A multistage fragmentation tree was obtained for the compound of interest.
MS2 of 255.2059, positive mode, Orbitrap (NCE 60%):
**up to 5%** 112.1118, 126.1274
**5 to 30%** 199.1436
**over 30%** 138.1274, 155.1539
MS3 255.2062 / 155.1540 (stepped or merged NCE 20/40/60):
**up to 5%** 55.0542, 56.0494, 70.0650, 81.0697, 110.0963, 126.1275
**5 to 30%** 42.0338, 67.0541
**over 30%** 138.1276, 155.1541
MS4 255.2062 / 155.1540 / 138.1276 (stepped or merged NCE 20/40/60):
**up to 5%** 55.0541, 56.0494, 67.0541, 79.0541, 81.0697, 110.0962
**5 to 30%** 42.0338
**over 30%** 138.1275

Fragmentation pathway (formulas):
C14H27N2O2+, minus C5H8O2 gives C9H19N2+, minus H3N gives C9H16N+
Q: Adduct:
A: [M+H]+
Q: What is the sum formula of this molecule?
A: C14H26N2O2
Q: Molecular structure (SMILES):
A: CC(C)(C)OC(=O)N1CCC2(CCNCC2)CC1
